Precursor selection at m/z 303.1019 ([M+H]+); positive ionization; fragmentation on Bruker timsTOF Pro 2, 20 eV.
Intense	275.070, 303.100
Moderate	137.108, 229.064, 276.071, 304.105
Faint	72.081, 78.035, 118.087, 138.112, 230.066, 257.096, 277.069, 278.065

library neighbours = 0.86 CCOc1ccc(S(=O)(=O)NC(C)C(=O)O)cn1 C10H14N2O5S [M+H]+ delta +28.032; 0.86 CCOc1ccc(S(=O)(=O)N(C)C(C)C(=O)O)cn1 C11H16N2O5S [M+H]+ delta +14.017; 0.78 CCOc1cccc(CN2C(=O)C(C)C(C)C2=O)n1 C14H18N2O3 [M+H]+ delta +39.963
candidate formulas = C10H23O6PS (-2.2 ppm), C12H18N2O5S (+3.2 ppm), C10H20F2N2O2S2 (+4.0 ppm), C15H14F4O2 (+5.4 ppm), C12H19ClN4OS (-7.2 ppm); 56 CHNOPSFCl formulas within 10 ppm
formula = C12H18N2O5S
precursor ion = C12H19N2O5S+
fragments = 275.070 C10H15N2O5S+, 229.064 C9H13N2O3S+, 72.081 C4H10N+
smiles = CCOc1ccc(S(=O)(=O)NC(C(=O)O)C(C)C)cn1
